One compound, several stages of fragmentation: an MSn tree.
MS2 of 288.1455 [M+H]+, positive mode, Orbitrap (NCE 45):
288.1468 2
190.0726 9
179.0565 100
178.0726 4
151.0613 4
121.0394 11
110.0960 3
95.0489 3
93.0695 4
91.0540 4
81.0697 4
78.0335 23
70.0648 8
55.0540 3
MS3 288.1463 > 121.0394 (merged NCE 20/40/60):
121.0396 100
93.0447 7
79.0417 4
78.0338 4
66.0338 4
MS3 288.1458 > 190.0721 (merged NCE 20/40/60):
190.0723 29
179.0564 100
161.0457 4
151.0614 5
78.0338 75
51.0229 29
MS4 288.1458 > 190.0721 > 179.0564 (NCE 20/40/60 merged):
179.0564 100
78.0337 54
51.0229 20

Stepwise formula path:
C14H18N5O2+ -(C6H10O)-> C8H8N5O+
Question: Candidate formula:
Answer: C14H17N5O2
Question: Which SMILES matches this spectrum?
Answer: Cn1nnc2c(C(=O)N3CCC4(CCOC4)C3)ccnc21
